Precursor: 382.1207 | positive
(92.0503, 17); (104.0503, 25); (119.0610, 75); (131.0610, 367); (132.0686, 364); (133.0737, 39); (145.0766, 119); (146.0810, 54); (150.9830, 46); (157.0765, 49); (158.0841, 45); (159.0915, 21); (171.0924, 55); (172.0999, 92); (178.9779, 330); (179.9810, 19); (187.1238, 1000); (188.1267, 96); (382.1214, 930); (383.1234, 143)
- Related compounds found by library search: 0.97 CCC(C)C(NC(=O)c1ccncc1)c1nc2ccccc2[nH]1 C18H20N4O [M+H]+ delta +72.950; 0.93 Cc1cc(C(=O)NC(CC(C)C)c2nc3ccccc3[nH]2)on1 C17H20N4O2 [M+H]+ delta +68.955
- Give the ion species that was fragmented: [M+H]+
- Which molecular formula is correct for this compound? C18H18F3N3OS
- What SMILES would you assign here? CCC(C)C(NC(=O)c1cscc1C(F)(F)F)c1nc2ccccc2[nH]1
- What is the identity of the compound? N-[1-(1H-1,3-benzodiazol-2-yl)-2-methylbutyl]-4-(trifluoromethyl)thiophene-3-carboxamide
- Instrument: Bruker timsTOF Pro 2
- CE: stepped 20/40/60 eV
- Collision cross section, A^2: 185.4
